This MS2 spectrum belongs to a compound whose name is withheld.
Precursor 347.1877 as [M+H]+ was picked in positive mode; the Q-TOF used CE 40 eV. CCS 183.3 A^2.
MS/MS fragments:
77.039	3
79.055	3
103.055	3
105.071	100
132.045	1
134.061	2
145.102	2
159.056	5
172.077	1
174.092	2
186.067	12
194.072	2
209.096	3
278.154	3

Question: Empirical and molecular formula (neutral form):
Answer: C21H22N4O
Question: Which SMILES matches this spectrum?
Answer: Cc1cccc(CN(C(=O)c2ccccc2Cn2cncn2)C2CC2)c1
